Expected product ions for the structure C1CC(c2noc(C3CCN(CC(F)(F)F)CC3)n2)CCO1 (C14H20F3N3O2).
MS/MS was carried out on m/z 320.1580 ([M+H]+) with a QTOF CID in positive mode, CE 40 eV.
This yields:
   Ion m/z  Abundance
=====================
    67.055          3
    82.066          4
    83.050          3
    85.065          2
    92.031         14
    95.049          5
    98.096          2
   110.022          2
   110.060          5
   112.037         75
   127.088          8
   137.071          8
   138.052          2
   164.071          2
   166.084          6
   176.069         12
   194.079         16
   236.102        100
   320.159          4
Collision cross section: 177.5
